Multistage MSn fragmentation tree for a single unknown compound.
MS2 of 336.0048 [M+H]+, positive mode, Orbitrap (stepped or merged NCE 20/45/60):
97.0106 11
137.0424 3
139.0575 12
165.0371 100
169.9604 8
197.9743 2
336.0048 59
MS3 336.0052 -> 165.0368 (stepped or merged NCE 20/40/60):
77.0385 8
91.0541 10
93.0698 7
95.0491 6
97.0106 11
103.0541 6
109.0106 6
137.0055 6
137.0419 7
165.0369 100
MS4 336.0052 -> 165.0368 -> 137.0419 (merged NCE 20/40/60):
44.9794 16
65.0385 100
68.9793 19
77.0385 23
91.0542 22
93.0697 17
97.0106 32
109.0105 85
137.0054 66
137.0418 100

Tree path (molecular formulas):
C15H15BrNOS+ -(C6H6BrN)-> C9H9OS+ -(CO)-> C8H9S+
Which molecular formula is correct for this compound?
C15H14BrNOS
In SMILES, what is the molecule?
O=C(Nc1ccc(Br)cc1)c1cc2c(s1)CCCC2
Proposed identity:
N-(4-bromophenyl)-4,5,6,7-tetrahydro-1-benzothiophene-2-carboxamide
